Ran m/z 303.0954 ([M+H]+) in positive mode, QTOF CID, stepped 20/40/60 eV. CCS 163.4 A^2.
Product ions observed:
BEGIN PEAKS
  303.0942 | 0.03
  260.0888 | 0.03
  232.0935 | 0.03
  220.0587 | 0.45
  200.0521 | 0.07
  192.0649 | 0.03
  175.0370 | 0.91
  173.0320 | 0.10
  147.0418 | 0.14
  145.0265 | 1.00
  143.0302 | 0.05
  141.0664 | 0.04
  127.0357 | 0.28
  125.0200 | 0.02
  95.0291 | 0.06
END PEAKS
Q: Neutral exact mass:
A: 302.0878
Q: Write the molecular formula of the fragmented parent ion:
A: C13H14F3N2O3+
Q: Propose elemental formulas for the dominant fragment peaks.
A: 220.0587 C9H9F3NO2+, 200.0521 C9H8F2NO2+, 175.0370 C8H6F3O+, 147.0418 C7H6F3+, 145.0265 C7H4F3+, 143.0302 C7H5F2O+, 141.0664 C6H9N2O2+, 127.0357 C7H5F2+
Q: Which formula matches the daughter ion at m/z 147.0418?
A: C7H6F3+
Q: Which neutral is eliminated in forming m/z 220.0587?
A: C4H5NO
Q: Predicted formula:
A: C13H13F3N2O3
Q: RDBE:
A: 7
Q: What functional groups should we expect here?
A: amide; urea; benzene ring; trifluoromethyl
Q: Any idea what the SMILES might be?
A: O=C(COc1cccc(C(F)(F)F)c1)NC(=O)NC1CC1
